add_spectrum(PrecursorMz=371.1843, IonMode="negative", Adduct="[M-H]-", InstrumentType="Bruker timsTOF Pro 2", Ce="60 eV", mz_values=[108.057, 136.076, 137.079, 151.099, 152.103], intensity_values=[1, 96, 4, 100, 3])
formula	C18H24N6O3
fragments	151.099 C7H11N4-, 136.076 C8H10NO-
smiles	COc1ccc(C2OCCC2NC(=O)Nc2cc(C)nnc2N(C)C)cn1
name	rac-1-[3-(dimethylamino)-6-methylpyridazin-4-yl]-3-[(2R,3S)-2-(6-methoxypyridin-3-yl)oxolan-3-yl]urea
